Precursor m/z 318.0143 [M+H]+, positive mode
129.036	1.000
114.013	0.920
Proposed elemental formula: C11H12ClN3O2S2
Which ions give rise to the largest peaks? 129.036 C6H9OS+; 114.013 C3H4N3S+
2D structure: CSc1c[nH]nc1NS(=O)(=O)c1cc(C)ccc1Cl
Which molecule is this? 2-chloro-5-methyl-N-[4-(methylsulfanyl)-1H-pyrazol-3-yl]benzene-1-sulfonamide
MS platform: Bruker timsTOF Pro 2
Which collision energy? 20/40/60 eV combined
Collision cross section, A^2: 167.5
